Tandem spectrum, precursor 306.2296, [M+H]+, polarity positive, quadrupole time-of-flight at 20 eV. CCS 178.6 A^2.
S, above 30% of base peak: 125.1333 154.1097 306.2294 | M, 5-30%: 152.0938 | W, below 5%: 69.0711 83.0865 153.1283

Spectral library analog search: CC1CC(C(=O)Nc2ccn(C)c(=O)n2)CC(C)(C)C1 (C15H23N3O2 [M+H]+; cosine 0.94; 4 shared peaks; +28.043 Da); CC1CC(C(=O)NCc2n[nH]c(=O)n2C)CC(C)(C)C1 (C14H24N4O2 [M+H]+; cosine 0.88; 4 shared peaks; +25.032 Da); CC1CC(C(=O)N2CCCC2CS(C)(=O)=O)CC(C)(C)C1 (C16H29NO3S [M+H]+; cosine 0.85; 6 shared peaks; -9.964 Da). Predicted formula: C16H27N5O. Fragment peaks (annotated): 154.1097 C6H12N5+; 152.0938 C6H10N5+; 125.1333 C9H17+; 83.0865 C6H11+. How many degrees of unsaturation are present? 6. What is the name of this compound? 1-(1H-1,2,4-triazol-3-yl)-4-(3,3,5-trimethylcyclohexanecarbonyl)piperazine. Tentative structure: N1(c2nc[nH]n2)CCN(C(=O)C2CC(C)CC(C)(C)C2)CC1.
